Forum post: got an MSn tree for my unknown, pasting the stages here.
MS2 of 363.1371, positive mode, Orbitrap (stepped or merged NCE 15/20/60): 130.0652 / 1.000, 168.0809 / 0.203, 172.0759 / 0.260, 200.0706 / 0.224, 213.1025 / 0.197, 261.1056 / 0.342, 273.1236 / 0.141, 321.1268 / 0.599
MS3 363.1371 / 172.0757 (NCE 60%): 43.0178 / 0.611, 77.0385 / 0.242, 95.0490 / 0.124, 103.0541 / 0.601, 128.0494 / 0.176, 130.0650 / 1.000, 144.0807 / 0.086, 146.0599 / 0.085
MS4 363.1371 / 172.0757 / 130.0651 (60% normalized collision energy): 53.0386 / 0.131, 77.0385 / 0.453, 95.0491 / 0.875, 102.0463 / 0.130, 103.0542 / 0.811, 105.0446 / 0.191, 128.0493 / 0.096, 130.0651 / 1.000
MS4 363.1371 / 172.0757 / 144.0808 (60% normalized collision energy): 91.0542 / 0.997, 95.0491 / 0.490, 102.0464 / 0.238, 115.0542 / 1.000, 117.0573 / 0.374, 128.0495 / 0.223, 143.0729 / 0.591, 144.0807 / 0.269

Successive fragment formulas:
C18H23N2O4S+, minus C7H13NO3S gives C11H10NO+, minus C2H2O gives C9H8N+
C18H23N2O4S+, minus C7H13NO3S gives C11H10NO+, minus CO gives C10H10N+
Adduct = [M+H]+
Formula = C18H22N2O4S
Class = Amino acids, peptides, and analogues
Smiles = COC(=O)C(CCSC)NC(=O)Cn1cc(C(C)=O)c2ccccc21
